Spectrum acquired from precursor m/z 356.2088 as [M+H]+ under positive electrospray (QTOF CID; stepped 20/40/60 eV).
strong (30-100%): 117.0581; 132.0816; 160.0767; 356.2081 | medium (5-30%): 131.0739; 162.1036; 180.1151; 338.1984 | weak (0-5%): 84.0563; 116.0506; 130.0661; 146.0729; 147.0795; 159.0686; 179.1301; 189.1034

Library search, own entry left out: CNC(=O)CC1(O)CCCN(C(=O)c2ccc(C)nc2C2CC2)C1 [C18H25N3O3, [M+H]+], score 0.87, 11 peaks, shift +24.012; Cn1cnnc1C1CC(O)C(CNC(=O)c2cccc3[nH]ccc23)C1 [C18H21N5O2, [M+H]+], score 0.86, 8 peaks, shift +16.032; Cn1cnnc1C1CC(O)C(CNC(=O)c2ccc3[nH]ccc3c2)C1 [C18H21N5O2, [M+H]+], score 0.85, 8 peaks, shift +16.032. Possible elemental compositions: C19H25N5O2 (+2.0 ppm), C17H30N3O3P (-2.7 ppm), C14H26ClN9 (+4.4 ppm), C16H35ClNO3P (-7.8 ppm); 33 CHNOPSFCl formulas within 10 ppm. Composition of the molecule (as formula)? C19H25N5O2. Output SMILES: Cc1ccc(C(=O)NCC2CC(c3nncn3C)CC2O)c(C2CC2)n1.
